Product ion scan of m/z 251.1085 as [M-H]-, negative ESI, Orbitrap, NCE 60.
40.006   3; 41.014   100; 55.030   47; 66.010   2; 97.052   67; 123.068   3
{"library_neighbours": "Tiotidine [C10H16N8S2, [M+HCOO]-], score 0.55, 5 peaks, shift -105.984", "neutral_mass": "252.1157", "candidate_formulas": "C10H16N6S (+0.2 ppm), C12H19F3S (-0.7 ppm), C11H22Cl2N2 (-0.9 ppm); 9 CHNOPSFCl formulas within 5 ppm", "formula": "C10H16N6S", "groups": "nitrile; guanidine; thioether; imidazole", "smiles": "CN=C(NC#N)NCCSCc1nc[nH]c1C", "name": "cimetidine"}
